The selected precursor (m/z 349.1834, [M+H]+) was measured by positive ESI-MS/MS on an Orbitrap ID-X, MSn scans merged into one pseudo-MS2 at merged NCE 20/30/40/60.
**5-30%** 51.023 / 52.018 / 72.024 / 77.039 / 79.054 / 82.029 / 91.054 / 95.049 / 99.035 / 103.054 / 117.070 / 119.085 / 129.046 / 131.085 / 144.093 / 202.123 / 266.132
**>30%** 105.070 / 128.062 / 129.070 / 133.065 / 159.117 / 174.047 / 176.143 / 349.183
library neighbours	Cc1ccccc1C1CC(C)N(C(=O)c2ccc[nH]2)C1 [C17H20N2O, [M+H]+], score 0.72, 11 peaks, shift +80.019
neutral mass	348.1762
candidate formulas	C18H22F2N4O (-0.1 ppm), C20H26ClFN2 (-2.1 ppm), C13H20N10O2 (-2.7 ppm), C21H21FN4 (+3.2 ppm); 21 CHNOPSFCl formulas within 5 ppm
formula	C18H22F2N4O
fragments	176.143 C12H18N+, 174.047 C6H6F2N3O+, 159.117 C12H15+, 129.070 C10H9+, 128.062 C5H7FN3+, 105.070 C8H9+, 103.054 C8H7+, 77.039 C6H5+
diagnostic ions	91.054 = benzyl/tropylium; 77.039 = phenyl
groups	urea; benzene ring; pyrrolidine; pyrazole
smiles	Cc1cc(C)cc(C2CCN(C(=O)Nc3cnn(CC(F)F)c3)C2)c1
